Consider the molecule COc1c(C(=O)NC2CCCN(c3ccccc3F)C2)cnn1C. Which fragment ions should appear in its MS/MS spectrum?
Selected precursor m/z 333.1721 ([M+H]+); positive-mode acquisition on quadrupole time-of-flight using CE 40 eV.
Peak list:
| peak | m/z | 相対強度 (%) | 帰属 |
| :-: | :-: | :-: | :-: |
| 1 | 124.0272 | 17 | C5H4N2O2+ |
| 2 | 139.0508 | 100 | C6H7N2O2+ |
| 3 | 150.0719 | 2 | C9H9FN+ |
| 4 | 178.1031 | 13 | C11H13FN+ |
